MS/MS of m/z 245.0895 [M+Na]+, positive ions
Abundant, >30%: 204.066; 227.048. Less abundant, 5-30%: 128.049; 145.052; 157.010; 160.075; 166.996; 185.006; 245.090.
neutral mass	222.1004
formula	C11H14N2O3
precursor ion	C11H14N2NaO3+
fragments	204.066 C11H10NO3+, 160.075 C10H10NO+, 145.052 C9H7NO+
rdbe	6
groups	carboxylic acid
smiles	O=C(O)Cn1nc2c(cc1=O)CCCCC2
instrument	Orbitrap ID-X
collision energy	NCE 30
